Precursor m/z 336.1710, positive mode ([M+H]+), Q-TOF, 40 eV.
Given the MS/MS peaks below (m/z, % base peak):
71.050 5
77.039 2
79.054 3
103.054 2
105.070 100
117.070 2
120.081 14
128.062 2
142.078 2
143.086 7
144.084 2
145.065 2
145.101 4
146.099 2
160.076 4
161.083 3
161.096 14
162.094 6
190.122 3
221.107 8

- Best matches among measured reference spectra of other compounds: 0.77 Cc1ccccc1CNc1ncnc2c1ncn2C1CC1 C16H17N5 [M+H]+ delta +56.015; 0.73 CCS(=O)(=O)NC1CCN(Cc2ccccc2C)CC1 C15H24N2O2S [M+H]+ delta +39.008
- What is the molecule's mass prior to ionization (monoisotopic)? 335.1634
- Candidate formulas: C20H21N3O2 (+1.0 ppm), C9H24ClF2N7O2 (-3.2 ppm), C15H22ClN7 (+3.6 ppm), C15H27FNO4P (-7.3 ppm); 37 CHNOPSFCl formulas within 10 ppm
- Best-fit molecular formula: C20H21N3O2
- Fragment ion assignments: 221.107 C15H13N2+, 162.094 C10H12NO+, 120.081 C8H10N+, 105.070 C8H9+, 71.050 C4H7O+
- SMILES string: O=C(NCc1cccc(Cn2cnc3ccccc32)c1)C1CCCO1
